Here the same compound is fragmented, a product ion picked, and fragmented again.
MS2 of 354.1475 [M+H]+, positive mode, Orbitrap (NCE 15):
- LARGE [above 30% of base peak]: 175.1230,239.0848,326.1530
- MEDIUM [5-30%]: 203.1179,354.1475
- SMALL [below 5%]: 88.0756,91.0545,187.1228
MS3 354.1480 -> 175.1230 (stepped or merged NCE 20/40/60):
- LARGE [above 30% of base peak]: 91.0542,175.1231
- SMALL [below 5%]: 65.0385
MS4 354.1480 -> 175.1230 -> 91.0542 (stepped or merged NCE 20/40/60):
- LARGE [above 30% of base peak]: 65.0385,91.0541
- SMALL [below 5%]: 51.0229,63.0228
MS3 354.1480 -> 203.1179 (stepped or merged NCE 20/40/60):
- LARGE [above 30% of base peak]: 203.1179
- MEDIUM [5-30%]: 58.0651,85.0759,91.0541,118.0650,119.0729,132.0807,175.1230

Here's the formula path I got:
C16H24N3O4S+ -(C5H9NO4S)-> C11H15N2+ -(C4H8N2)-> C7H7+
C16H24N3O4S+ -(C4H9NO3S)-> C12H15N2O+
Question: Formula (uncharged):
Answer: C16H23N3O4S
Question: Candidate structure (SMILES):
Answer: c1ccccc1CC1C(=O)NCCCN1S(=O)(=O)N1CCOCC1
